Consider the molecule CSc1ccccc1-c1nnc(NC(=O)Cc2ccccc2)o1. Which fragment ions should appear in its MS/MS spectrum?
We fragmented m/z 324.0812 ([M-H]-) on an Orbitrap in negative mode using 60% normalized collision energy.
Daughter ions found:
41.0140:23 68.0011:5 91.0547:6 117.0340:19 120.0034:2 159.0556:100 176.0040:5 191.0278:4
